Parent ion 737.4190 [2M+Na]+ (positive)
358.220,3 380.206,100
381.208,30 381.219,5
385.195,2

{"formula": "C19H27N5O2", "instrument": "Bruker timsTOF Pro 2", "collision_energy": "stepped 20/40/60 eV", "ccs": "275.8"}
